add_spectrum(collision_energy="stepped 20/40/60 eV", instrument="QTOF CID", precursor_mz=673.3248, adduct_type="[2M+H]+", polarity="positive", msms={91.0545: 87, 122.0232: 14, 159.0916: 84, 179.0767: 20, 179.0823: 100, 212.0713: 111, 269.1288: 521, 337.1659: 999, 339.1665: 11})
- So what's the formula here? C19H20N4O2
- Precursor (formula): C38H41N8O4+
- Annotate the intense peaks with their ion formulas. 337.1659 C19H21N4O2+, 269.1288 C16H17N2O2+, 212.0713 C13H10NO2+, 179.0823 C9H11N2O2+, 91.0545 C7H7+
- Class-specific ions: 91.0545 = benzyl/tropylium
- SMILES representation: O=C(NCCCn1ccnc1)c1ccc(OCc2ccccc2)nc1
